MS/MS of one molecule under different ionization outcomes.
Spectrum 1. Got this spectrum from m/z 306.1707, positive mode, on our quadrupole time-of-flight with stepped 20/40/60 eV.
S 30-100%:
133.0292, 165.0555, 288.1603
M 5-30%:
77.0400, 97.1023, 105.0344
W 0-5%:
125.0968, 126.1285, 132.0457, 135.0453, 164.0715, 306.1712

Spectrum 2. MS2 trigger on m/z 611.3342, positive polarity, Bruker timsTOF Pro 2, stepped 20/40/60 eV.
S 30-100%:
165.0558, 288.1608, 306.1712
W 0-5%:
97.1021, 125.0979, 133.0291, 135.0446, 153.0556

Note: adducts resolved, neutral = 305.1634 from 306.1707 as [M+H]+, 305.1635 from 611.3342 as [2M+H]+.
1. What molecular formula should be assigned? C17H23NO4
2. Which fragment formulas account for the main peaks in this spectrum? from the [M+H]+ precursor, 288.1603 C17H22NO3+, 165.0555 C9H9O3+, 133.0292 C8H5O2+, 105.0344 C7H5O+, 77.0400 C6H5+
3. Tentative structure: COc1ccc(CNC(=O)C2CCCC(C)C2)cc1C(=O)O
